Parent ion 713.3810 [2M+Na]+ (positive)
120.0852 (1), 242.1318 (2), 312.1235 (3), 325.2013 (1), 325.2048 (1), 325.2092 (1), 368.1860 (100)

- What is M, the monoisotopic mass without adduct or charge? 345.1965
- What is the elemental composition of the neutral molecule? C18H24FN5O
- In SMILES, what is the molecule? CC(C)(C)n1cc(CN2CCN(Cc3cccc(F)c3)C(=O)C2)nn1
- Instrument: Bruker timsTOF Pro 2
- Energy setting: 20/40/60 eV combined
- Collision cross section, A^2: 261.8
